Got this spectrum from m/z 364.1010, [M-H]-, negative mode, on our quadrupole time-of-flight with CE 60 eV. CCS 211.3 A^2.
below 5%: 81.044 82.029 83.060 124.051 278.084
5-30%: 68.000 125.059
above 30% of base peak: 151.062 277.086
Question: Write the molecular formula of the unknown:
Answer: C16H20ClN5OS
Question: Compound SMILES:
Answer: CCc1nnc(NC(=O)N2CCN(Cc3ccc(Cl)cc3)CC2)s1
